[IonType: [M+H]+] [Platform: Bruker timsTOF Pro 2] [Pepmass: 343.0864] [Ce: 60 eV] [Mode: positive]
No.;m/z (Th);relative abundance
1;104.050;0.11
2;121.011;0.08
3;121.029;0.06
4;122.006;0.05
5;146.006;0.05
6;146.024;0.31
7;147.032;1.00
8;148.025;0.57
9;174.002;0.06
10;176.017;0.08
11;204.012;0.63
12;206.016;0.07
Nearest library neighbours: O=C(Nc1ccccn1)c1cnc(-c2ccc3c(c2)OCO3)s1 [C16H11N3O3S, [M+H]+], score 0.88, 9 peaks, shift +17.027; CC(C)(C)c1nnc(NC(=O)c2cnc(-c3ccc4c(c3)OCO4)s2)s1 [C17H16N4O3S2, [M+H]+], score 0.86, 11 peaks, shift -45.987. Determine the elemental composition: C16H14N4O3S. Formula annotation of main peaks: 206.016 C9H6N2O2S+; 204.012 C10H6NO2S+; 176.017 C9H6NOS+. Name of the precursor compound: 2-(1,3-dioxaindan-5-yl)-N-(1-ethyl-1H-pyrazol-4-yl)-1,3-thiazole-5-carboxamide. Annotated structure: CCn1cc(NC(=O)c2cnc(-c3ccc4c(c3)OCO4)s2)cn1.
